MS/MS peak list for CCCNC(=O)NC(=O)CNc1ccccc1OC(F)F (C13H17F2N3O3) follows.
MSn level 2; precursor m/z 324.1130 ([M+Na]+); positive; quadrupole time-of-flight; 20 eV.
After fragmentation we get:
{"data": [[178.032,7],[199.048,20,"C9H8N2NaO2+"],[239.061,4,"C9H10F2N2NaO2+"],[265.040,100,"C10H8F2N2NaO3+"],[324.114,72,"C13H17F2N3NaO3+"]]}
